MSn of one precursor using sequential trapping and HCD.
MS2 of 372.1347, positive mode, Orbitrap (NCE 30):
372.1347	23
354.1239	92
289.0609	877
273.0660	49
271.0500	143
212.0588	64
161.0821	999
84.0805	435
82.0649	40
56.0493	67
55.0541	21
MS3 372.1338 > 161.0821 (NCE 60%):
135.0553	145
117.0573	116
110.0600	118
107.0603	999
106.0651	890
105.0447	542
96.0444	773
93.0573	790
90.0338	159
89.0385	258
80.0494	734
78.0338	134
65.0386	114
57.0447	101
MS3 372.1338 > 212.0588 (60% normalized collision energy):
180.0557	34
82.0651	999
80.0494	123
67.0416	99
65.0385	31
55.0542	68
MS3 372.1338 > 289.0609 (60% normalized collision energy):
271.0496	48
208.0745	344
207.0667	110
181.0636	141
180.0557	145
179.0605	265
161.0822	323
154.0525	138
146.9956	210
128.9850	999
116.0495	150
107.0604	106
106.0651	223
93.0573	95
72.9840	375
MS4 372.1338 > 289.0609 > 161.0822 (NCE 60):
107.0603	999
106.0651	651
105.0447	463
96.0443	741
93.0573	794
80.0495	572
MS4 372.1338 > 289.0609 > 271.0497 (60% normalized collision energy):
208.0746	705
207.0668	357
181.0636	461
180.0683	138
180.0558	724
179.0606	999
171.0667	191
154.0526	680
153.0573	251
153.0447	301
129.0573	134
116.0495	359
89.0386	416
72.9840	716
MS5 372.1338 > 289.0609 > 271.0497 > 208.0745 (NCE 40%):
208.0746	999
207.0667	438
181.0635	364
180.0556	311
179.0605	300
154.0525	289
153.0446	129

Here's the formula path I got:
C17H19ClN7O+ -(C9H10ClN3O)-> C8H9N4+
C17H19ClN7O+ -(C8H8N4)-> C9H11ClN3O+
C17H19ClN7O+ -(C5H9N)-> C12H10ClN6O+ -(C4HClN2O)-> C8H9N4+
C17H19ClN7O+ -(C5H9N)-> C12H10ClN6O+ -(H2O)-> C12H8ClN6+
adduct: [M+H]+
formula: C17H18ClN7O
class: Carboxylic acids and derivatives / Carboxylic acid derivatives
smiles: O=C(Nc1cn[nH]c1-c1ccccn1)c1nn(C2CCNCC2)cc1Cl
